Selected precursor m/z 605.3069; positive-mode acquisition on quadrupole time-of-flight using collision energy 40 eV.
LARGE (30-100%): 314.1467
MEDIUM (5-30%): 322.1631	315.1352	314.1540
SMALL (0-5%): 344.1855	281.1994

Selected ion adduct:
[2M+Na]+
Write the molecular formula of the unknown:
C15H21N3O3
